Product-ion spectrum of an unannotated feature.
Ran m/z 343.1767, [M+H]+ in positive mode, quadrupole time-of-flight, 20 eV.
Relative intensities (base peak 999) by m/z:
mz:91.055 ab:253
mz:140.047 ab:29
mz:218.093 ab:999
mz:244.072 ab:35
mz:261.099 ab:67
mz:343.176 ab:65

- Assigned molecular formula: C18H22N4O3
- Putative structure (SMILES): Nc1c(C(=O)N(Cc2ccccc2)C2CCCCC2)[nH]c(=O)[nH]c1=O
- What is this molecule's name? 5-amino-N-benzyl-N-cyclohexyl-2,6-dioxo-1,2,3,6-tetrahydropyrimidine-4-carboxamide
